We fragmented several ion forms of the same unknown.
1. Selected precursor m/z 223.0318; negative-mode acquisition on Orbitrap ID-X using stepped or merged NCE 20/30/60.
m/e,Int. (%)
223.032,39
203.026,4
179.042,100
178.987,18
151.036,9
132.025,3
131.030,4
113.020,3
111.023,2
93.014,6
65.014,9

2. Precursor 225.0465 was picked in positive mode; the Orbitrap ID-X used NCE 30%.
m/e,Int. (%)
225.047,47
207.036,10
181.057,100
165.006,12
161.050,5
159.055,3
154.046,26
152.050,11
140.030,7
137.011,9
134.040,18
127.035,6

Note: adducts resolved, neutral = 224.0391 from 223.0318 as [M-H]-; 224.0392 from 225.0465 as [M+H]+.
{"formula": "C10H6F2N2O2", "fragments": "from the [M+H]+ precursor, 207.036 C10H5F2N2O+; 181.057 C9H7F2N2+; 161.050 C9H6FN2+; 159.055 C9H7N2O+", "smiles": "O=C(O)c1cn[nH]c1-c1c(F)cccc1F", "name": "3-(2,6-difluorophenyl)-1H-pyrazole-4-carboxylic acid"}
